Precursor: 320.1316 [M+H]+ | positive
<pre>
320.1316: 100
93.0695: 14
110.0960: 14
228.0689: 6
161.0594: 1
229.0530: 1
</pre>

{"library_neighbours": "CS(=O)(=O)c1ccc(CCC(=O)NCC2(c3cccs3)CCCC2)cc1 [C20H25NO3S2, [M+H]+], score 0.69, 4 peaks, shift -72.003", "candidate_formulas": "C11H20F3NO6 (+0.2 ppm), C17H21NO3S (+0.3 ppm), C12H22ClN5OS (+3.0 ppm); 21 CHNOPSFCl formulas within 5 ppm", "formula": "C17H21NO3S", "fragments": "228.0689 C10H14NO3S+; 110.0960 C7H12N+; 93.0695 C7H9+", "smiles": "c1(CCC(=O)N2C3C=CCC2CC3)ccc(S(C)(=O)=O)cc1", "instrument": "Orbitrap ID-X", "collision_energy": "NCE 20"}
